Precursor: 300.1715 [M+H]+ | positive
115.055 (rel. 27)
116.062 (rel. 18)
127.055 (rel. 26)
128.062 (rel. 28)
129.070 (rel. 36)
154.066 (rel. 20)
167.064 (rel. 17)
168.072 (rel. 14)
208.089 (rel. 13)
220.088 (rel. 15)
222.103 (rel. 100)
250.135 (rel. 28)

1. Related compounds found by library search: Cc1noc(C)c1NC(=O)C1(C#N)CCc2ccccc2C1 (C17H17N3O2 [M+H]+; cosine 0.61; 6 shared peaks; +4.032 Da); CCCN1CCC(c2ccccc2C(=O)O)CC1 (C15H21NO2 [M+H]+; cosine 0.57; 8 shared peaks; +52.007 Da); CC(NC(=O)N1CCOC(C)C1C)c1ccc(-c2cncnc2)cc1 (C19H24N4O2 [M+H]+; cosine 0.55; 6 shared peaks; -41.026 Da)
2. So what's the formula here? C17H21N3O2
3. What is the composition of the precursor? C17H22N3O2+
4. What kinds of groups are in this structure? alcohol; benzene ring; piperidine; pyrimidine
5. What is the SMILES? OCCc1ccccc1-c1cnc(N2CCCC(O)C2)nc1
6. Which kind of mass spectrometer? Bruker timsTOF Pro 2
7. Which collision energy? 60 eV
8. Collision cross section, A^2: 174.2
